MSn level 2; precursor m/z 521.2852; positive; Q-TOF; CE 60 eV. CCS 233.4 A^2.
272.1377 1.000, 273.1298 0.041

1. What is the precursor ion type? [2M+Na]+
2. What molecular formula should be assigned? C13H19N3O2
3. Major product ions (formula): 272.1377 C13H19N3NaO2+
